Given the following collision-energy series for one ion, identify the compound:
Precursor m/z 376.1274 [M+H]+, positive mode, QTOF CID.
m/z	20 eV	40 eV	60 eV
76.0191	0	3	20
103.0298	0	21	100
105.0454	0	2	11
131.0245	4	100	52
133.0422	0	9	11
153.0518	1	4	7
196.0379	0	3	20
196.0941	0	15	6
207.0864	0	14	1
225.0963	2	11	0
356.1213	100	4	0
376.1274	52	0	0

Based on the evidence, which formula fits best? C19H16F3N3O2
Structure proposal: n1ccc(C#N)c(C(=O)N2CC(c3cccc(C(F)(F)F)c3)OCC2C)c1
Identify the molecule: 3-{5-methyl-2-[3-(trifluoromethyl)phenyl]morpholine-4-carbonyl}pyridine-4-carbonitrile
